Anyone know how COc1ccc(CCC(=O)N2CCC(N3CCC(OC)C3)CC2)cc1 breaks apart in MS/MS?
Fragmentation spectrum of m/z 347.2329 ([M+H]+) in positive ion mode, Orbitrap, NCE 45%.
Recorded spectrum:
# over 30%
84.0804
# 5 to 30%
55.0540 56.0492 70.0648 102.0909 110.0961 114.0910 121.0644 185.1645
# up to 5%
347.2327
